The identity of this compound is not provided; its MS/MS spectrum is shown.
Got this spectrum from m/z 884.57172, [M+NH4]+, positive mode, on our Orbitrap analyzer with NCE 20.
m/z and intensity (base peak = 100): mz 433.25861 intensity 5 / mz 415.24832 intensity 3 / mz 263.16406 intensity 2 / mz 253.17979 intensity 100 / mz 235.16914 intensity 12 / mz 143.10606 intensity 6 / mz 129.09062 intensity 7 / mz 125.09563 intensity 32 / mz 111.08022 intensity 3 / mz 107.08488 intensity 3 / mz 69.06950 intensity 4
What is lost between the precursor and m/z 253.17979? C32H57NO11. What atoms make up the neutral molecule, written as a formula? C47H78O14. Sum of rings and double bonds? 9. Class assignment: Lipids and lipid-like molecules > Fatty Acyls > Fatty acids and conjugates. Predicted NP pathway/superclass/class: Polyketides / Polyethers / Polyether ionophores. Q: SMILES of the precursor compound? COC1CCC(OC2CC(C3(C)CCC4(CC(O)C(C)C(C(C)C=C(C)C(=O)C(C)CC(C)C(=O)O)O4)O3)OC3(OC(C4OC(O)(CO)C(C)CC4C)CC3C)C2C)OC1C. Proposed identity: Dianemycin. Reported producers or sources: Streptomyces bingchenggensis, Streptomyces nanchangensis, among others.
